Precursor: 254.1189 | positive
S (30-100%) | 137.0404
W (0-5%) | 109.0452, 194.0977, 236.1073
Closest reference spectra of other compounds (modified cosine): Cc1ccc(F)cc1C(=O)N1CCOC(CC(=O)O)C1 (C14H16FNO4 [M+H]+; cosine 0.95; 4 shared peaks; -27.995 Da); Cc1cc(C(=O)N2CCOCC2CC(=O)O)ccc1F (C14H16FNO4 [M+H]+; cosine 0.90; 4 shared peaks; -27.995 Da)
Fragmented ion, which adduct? [M+H]+
What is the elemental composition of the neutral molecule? C13H16FNO3
Putative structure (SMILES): CCN(CCC(=O)O)C(=O)c1cc(F)ccc1C
Identity: 3-[N-ethyl-1-(5-fluoro-2-methylphenyl)formamido]propanoic acid
Instrument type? Bruker timsTOF Pro 2
CE: 20 eV
Collision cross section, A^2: 152.6
